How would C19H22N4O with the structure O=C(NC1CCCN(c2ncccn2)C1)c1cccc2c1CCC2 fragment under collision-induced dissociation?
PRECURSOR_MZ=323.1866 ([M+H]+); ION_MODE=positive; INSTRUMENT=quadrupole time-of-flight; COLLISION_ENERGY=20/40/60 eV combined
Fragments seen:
weak (0-5%):
108.056 [C5H6N3+]
medium (5-30%):
91.055 [C7H7+]; 134.072 [C7H8N3+]; 162.103 [C9H12N3+]
strong (30-100%):
115.055 [C9H7+]; 117.070 [C9H9+]; 145.066 [C10H9O+]; 323.188 [C19H23N4O+]
Collision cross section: 178.1
